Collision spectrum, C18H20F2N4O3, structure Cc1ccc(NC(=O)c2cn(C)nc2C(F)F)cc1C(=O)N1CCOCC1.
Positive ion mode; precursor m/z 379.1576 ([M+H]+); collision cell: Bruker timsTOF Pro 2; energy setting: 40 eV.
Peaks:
(159.0366 32) [C6H5F2N2O+]|(224.0820 41) [C13H10N3O+]|(226.0972 36) [C13H12N3O+]|(244.0882 39) [C13H11FN3O+]|(252.0771 26) [C14H10N3O2+]|(254.0924 28) [C14H12N3O2+]|(272.0832 100) [C14H11FN3O2+]|(292.0896 38) [C14H12F2N3O2+]
Ion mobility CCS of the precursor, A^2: 190.7
